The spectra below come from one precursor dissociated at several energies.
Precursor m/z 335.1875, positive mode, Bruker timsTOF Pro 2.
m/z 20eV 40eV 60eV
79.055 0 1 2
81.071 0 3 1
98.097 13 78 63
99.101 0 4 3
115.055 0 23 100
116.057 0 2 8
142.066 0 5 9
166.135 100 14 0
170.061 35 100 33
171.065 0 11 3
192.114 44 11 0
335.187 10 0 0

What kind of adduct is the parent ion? [M+H]+
Predicted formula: C20H22N4O
Elucidated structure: O=C(c1ccc(-c2ccccc2)[nH]1)N1CCC(Cn2cccn2)CC1
What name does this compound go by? 1-(5-phenyl-1H-pyrrole-2-carbonyl)-4-[(1H-pyrazol-1-yl)methyl]piperidine
